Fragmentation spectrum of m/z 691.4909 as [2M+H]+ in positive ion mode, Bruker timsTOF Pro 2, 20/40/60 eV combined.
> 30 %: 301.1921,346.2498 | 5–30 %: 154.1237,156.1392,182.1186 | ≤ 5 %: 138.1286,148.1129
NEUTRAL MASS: 345.2416
FORMULA: C20H31N3O2
SMILES: CN(C)Cc1ccc(CNC(=O)N2CCC(C3CCCO3)CC2)cc1
